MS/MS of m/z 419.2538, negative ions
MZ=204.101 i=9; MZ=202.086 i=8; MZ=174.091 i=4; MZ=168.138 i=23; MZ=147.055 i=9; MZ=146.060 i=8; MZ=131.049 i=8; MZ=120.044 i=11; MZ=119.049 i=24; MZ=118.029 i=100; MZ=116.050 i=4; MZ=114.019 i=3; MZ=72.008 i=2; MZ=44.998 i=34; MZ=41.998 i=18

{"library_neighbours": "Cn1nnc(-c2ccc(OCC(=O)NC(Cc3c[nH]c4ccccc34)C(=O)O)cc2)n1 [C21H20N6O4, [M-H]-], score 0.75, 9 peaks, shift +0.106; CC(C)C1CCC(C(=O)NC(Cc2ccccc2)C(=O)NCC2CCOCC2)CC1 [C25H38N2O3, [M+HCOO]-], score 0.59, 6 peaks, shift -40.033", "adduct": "[M+HCOO]-", "candidate_formulas": "C16H35N6O2P (-0.8 ppm), C20H36F2N2S (-3.0 ppm), C22H34N2O3 (-3.6 ppm); 11 CHNOPSFCl formulas within 5 ppm", "formula": "C22H34N2O3", "precursor_ion": "C23H35N2O5-", "fragments": "204.101 C12H14NO2-; 168.138 C10H18NO-; 41.998 CNO-", "instrument": "Orbitrap ID-X", "collision_energy": "60% (normalized)"}
